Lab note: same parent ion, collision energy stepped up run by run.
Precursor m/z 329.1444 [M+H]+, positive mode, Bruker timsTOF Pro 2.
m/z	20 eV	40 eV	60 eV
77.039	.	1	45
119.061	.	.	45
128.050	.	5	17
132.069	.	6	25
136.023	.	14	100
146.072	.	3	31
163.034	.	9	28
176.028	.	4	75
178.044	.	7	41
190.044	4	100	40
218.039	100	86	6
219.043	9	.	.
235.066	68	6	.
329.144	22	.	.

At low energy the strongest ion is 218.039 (C10H8N3OS+), but at high energy 136.023 (C7H6NS+) outgrows it.
FRAGMENTS	235.066 C10H11N4OS+, 218.039 C10H8N3OS+, 190.044 C9H8N3S+, 178.044 C8H8N3S+, 176.028 C8H6N3S+, 146.072 C8H8N3+, 136.023 C7H6NS+, 77.039 C6H5+
FORMULA	C17H20N4OS
SMILES	C(Sc1nncn1-c1ccccc1)C(=O)NC(C#C)(CC)CC
NAME	N-(3-ethylpent-1-yn-3-yl)-2-[(4-phenyl-4H-1,2,4-triazol-3-yl)sulfanyl]acetamide
